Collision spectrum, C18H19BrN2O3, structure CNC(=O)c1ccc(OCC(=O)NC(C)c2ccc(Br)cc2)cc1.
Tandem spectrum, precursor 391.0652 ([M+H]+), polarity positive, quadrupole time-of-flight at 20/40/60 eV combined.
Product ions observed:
mass_to_charge: [78.0472, 103.0552, 104.0624, 107.0493, 121.0286, 152.0708, 164.0713, 178.0498, 182.9806, 209.0923, 391.0669]
h: [7, 5, 73, 12, 26, 8, 12, 8, 100, 89, 15]
assignment: ["C6H6+", "C8H7+", "C8H8+", "C7H7O+", "C7H5O2+", "C8H10NO2+", "C9H10NO2+", "C9H8NO3+", "C8H8Br+", "C10H13N2O3+", "C18H20BrN2O3+"]
CCS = 175.9
